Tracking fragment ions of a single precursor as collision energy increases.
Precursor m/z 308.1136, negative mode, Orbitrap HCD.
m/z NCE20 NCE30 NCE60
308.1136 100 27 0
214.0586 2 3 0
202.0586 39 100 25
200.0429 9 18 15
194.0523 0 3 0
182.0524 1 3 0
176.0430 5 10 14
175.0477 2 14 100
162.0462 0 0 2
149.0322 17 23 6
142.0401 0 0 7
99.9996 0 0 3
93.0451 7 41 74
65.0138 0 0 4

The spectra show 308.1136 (C14H13F3N5-) as the strongest signal at low energy, with 175.0477 (C7H6F3N2-) taking its place at high energy.
{"adduct": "[M-H]-", "fragments": "202.0586 C8H7F3N3-; 200.0429 C8H5F3N3-; 176.0430 C6H5F3N3-; 175.0477 C7H6F3N2-; 149.0322 C5H4F3N2-; 93.0451 C5H5N2-", "formula": "C14H14F3N5", "smiles": "Cc1nc(NC2CN(c3ccccn3)C2)cc(C(F)(F)F)n1"}
